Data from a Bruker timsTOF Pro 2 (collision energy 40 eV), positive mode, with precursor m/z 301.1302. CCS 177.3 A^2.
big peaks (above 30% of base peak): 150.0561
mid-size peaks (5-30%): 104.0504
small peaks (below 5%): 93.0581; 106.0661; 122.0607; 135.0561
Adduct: [M+H]+
Neutral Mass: 300.1222
Formula: C15H16N4O3
Smiles: Cc1ncc(C(=O)NC(Cc2ccncc2)C(=O)O)c(C)n1
Name: 2-[(2,4-dimethylpyrimidin-5-yl)formamido]-3-(pyridin-4-yl)propanoic acid
